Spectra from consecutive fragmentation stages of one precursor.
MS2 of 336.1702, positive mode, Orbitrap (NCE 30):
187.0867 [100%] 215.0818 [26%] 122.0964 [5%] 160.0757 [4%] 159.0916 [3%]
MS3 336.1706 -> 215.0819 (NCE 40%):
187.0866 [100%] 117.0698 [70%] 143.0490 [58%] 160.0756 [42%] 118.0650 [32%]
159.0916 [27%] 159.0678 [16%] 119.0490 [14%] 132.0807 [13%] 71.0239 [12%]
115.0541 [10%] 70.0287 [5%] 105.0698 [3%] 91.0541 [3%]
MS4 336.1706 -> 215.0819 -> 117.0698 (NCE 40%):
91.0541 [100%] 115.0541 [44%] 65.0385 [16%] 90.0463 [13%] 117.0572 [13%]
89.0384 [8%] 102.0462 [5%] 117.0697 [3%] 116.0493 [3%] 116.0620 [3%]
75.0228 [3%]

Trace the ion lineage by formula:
C20H22N3O2+ -(C8H11N)-> C12H11N2O2+
What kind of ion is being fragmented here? [M+H]+
Predicted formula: C20H21N3O2
Assigned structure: Cc1ccc(-c2cc(=O)n(CC(=O)Nc3ccc(C)c(C)c3)[nH]2)cc1
Molecule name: N-(3,4-DIMETHYLPHENYL)-2-[3-(4-METHYLPHENYL)-5-OXO-2,5-DIHYDRO-1H-PYRAZOL-1-YL]ACETAMIDE
